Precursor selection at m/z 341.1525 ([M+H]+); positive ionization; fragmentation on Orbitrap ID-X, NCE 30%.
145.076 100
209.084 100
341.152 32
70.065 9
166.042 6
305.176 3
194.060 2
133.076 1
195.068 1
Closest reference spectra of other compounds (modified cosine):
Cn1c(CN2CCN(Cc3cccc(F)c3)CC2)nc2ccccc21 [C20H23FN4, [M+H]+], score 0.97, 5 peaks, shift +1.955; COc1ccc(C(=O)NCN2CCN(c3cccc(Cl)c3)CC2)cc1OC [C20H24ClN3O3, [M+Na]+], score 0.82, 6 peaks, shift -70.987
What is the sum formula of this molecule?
C19H21ClN4
Which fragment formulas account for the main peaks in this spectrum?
209.084 C11H14ClN2+; 166.042 C9H9ClN+; 145.076 C9H9N2+; 70.065 C4H8N+
Propose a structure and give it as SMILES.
Cn1c(CN2CCN(c3cccc(Cl)c3)CC2)nc2ccccc21
